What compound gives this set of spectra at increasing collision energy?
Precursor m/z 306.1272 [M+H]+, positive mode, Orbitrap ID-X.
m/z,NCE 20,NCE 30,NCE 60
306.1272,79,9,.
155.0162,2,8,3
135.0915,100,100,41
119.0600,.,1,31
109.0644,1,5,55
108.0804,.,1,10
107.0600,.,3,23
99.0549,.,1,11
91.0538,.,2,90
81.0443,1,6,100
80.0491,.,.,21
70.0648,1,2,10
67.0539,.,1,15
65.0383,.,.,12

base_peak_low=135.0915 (C8H11N2+); base_peak_high=81.0443 (C4H5N2+)
Peak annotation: 135.0915 C8H11N2+, 119.0600 C7H7N2+, 107.0600 C6H7N2+, 91.0538 C7H7+, 81.0443 C4H5N2+, 80.0491 C5H6N+, 67.0539 C5H7+, 65.0383 C5H5+
Write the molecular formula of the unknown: C15H19N3O2S
Annotated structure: Cc1cccc(S(=O)(=O)N2CCCCC2c2ccn[nH]2)c1
